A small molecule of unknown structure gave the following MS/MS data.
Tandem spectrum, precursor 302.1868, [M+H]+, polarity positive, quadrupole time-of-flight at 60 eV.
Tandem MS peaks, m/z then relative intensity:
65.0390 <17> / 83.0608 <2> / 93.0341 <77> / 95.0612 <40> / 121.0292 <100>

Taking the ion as [M+H]+, the neutral mass is 302.1868 - 1.0073 = 301.1795 Da.
Mass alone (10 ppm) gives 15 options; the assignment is C17H23N3O2, error +1.6 ppm, RDBE 8.
What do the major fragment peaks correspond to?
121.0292 C7H5O2+, loss of C10H19N3
95.0612 C5H7N2+, loss of C12H17NO2
93.0341 C6H5O+, loss of C11H19N3O
65.0390 C5H5+, loss of C12H19N3O2
So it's CN(Cc1nccn1C)C(=O)c1ccc(OC(C)(C)C)cc1, which fits C17H23N3O2.
Be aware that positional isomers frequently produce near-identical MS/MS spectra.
